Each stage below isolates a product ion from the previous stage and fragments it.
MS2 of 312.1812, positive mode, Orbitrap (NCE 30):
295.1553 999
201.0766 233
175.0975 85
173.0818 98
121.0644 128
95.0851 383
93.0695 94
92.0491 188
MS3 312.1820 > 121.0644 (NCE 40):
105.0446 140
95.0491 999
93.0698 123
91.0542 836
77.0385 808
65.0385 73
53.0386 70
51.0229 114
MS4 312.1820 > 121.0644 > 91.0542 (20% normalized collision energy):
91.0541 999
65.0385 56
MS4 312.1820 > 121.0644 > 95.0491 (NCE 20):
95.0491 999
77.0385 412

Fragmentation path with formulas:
C17H22N5O+ -(C9H13N5)-> C8H9O+ -(CH2O)-> C7H7+
C17H22N5O+ -(C9H13N5)-> C8H9O+ -(C2H2)-> C6H7O+
Adduct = [M+H]+
Formula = C17H21N5O
Smiles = NC1CC2CC(C(=O)Nc3cnn(Cc4cccnc4)c3)CC12
Name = rac-(1R,5R,6S)-6-amino-N-{1-[(pyridin-3-yl)methyl]-1H-pyrazol-4-yl}bicyclo[3.2.0]heptane-3-carboxamide
